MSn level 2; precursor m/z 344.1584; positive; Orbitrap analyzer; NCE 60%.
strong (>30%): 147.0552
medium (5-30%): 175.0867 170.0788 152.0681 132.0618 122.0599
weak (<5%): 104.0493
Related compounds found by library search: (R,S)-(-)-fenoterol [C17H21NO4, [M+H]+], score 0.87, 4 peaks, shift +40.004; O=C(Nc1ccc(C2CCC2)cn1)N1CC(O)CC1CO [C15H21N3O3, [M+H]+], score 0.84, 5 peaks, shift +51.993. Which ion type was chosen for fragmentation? [M+H]+. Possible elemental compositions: C9H20F3N9S (-0.9 ppm), C16H20F3N3O2 (+1.1 ppm), C13H22ClN7O2 (-3.6 ppm); 27 CHNOPSFCl formulas within 5 ppm. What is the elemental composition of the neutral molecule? C16H20F3N3O2. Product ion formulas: 175.0867 C10H11N2O+; 170.0788 C6H11F3NO+; 152.0681 C6H9F3N+; 147.0552 C8H7N2O+; 132.0618 C6H8F2N+. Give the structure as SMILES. C1CN(C(=O)Nc2ccc(C3CCC3)cn2)CCC1(O)C(F)(F)F.
